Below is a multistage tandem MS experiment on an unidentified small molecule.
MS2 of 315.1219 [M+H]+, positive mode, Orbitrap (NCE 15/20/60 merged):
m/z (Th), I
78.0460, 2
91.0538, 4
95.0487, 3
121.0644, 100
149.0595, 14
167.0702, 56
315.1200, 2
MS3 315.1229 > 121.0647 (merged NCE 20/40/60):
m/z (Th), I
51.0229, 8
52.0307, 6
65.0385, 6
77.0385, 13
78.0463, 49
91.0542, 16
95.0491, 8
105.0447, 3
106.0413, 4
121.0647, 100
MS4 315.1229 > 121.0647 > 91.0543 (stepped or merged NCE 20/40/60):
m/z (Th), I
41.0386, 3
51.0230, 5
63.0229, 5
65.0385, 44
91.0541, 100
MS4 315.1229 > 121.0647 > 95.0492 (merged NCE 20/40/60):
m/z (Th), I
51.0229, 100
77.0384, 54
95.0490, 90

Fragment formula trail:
C18H19O5+ -(C10H10O4)-> C8H9O+ -(CH2O)-> C7H7+
C18H19O5+ -(C10H10O4)-> C8H9O+ -(C2H2)-> C6H7O+
formula	C18H18O5
smiles	COc1ccc(CC(=O)OCC(=O)c2ccc(OC)cc2)cc1
